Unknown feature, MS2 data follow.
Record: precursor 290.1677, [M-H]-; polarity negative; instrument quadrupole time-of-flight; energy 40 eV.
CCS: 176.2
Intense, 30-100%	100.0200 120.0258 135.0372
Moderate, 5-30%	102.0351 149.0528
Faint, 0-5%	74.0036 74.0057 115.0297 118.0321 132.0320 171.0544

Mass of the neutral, [M-H]- basis: 290.1677 + 1.0073 = 291.1750 Da
Within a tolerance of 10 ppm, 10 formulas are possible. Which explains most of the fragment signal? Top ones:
C16H22FN3O +1.0 ppm, 99%
C19H21N3 +4.9 ppm, 39%
C11H25N5O2S +7.1 ppm, 61%
Result: C16H22FN3O explains the most MS/MS signal at +1.0 ppm, RDBE 7.
The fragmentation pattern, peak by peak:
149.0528 C8H6FN2-, loss of C8H15NO
135.0372 C7H4FN2-, loss of C9H17NO
120.0258 C7H3FN-, loss of C9H18N2O
102.0351 C7H4N-, loss of C9H17FN2O
Fragments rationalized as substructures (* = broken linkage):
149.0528 *CNc1ccc(C#N)cc1F
135.0372 *Nc1ccc(C#N)cc1F
120.0258 *c1ccc(C#N)cc1F
102.0351 *c1ccc(C#N)cc1*
We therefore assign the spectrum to CC1CCN(CC(O)CNc2ccc(C#N)cc2F)CC1, a compound of formula C16H22FN3O.
